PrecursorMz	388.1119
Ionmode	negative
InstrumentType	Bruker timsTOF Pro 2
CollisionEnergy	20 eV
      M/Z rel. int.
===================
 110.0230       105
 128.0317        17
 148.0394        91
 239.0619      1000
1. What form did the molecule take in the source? [M-H]-
2. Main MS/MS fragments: 148.0394 C8H6NO2-; 110.0230 C5H4NO2-
3. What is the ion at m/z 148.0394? C8H6NO2-
4. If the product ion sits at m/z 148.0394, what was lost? C11H10F2N2O2
5. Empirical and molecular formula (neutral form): C19H17F2N3O4
6. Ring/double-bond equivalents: 12
7. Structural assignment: O=C(CCN1C(=O)COc2ccccc21)NCC(=O)Nc1ccc(F)c(F)c1
